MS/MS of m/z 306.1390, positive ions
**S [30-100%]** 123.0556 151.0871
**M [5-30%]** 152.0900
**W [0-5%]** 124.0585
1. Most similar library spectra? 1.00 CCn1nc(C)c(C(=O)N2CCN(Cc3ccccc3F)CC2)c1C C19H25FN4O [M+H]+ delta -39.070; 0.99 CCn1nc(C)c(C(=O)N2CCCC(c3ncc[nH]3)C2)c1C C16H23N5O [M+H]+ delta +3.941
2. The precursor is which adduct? [M+H]+
3. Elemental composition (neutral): C14H19N5OS
4. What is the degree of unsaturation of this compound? 8
5. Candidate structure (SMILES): n1sc(NC(=O)c2c(C)nn(CC)c2C)nc1C1(C)CC1
6. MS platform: Bruker timsTOF Pro 2
7. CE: 40 eV
8. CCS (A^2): 175.8
